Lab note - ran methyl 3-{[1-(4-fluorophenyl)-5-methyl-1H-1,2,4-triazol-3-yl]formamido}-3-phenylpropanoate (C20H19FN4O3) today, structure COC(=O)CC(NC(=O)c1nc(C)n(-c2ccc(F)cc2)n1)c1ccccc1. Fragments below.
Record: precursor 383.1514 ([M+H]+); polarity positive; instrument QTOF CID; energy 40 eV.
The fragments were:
221.083	10	C10H10FN4O+
204.057	100	C10H7FN3O+
135.036	4
131.050	6	C9H7O+
121.065	69	C8H9O+
103.055	2	C8H7+
91.055	3	C7H7+
77.038	2	C6H5+
